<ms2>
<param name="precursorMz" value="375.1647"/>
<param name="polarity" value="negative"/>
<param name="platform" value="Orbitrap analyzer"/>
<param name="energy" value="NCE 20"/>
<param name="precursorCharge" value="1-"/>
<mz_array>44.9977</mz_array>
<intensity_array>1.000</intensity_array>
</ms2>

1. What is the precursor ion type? [M+HCOO]-
2. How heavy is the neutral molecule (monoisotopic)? 330.1667
3. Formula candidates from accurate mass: C15H21F3N4O (-0.8 ppm), C12H28ClFN4OS (+2.6 ppm), C18H20F2N4 (+2.7 ppm), C12H22F4N4O2 (-4.2 ppm); 22 CHNOPSFCl formulas within 5 ppm
4. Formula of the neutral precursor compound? C15H21F3N4O
5. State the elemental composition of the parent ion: C16H22F3N4O3-
6. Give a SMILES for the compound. CN(Cc1nnc2n1CC(C(F)(F)F)CC2)C(=O)C1CC1(C)C
